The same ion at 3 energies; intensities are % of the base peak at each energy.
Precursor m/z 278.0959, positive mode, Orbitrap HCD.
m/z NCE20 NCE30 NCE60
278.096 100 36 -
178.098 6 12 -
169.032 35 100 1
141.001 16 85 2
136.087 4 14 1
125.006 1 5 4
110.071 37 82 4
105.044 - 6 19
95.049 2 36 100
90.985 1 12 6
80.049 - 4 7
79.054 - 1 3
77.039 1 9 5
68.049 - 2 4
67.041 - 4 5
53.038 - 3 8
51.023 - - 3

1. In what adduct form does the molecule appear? [M+H]+
2. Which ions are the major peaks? 169.032 C8H9O2S+, 141.001 C6H5O2S+, 136.087 C7H10N3+, 110.071 C5H8N3+, 105.044 C6H5N2+, 90.985 C2H3O2S+
3. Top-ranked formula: C13H15N3O2S
4. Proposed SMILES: O=S(=O)(CCn1cc(C2CC2)nn1)c1ccccc1
